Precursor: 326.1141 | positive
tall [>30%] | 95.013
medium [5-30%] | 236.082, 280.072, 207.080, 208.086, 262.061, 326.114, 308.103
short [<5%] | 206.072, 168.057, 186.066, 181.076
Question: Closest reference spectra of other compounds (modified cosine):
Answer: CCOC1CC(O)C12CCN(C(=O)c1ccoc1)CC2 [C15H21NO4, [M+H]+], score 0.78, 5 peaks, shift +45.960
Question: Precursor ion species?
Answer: [M+H]+
Question: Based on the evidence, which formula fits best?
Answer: C17H15N3O4
Question: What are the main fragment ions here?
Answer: 280.072 C15H10N3O3+; 236.082 C14H10N3O+; 95.013 C5H3O2+
Question: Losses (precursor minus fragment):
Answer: C2H6O (ethanol) to 280.072
Question: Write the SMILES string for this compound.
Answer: n1(-c2ccccc2NC(=O)c2ccoc2)ccc(C(=O)OCC)n1
Question: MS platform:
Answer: Bruker timsTOF Pro 2
Question: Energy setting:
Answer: 20/40/60 eV combined
Question: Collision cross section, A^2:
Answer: 172.1
